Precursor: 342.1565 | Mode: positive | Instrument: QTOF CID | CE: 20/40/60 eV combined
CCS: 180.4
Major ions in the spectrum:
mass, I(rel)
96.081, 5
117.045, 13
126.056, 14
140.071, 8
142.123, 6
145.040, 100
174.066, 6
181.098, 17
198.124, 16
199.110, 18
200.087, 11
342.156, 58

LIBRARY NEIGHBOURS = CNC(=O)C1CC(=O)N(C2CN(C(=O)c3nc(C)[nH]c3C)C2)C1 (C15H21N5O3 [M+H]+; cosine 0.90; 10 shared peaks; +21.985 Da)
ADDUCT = [M+H]+
FORMULA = C17H19N5O3
PRECURSOR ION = C17H20N5O3+
SMILES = CNC(=O)C1CC(=O)N(C2CN(C(=O)c3c[nH]c4cccnc34)C2)C1
